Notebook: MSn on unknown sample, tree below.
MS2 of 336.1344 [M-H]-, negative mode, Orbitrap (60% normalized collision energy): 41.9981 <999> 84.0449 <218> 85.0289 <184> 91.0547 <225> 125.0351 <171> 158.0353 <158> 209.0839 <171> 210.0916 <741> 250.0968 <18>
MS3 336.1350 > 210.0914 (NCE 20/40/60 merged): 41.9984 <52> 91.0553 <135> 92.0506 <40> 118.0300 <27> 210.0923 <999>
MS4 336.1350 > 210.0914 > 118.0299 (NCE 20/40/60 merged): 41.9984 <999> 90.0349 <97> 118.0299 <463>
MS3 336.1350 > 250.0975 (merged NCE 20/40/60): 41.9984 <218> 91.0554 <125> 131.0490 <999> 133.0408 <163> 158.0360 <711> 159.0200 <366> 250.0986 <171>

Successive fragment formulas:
C19H18N3O3- -(C5H6N2O2)-> C14H12NO- -(C7H8)-> C7H4NO-
C19H18N3O3- -(C4H6O2)-> C15H12N3O-
1. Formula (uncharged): C19H19N3O3
2. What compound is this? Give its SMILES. Cc1ccccc1C(=O)Nc1ccc(C(=O)NNC(=O)C2CC2)cc1
3. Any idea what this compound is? N-(4-{[2-(cyclopropylcarbonyl)hydrazino]carbonyl}phenyl)-2-methylbenzamide
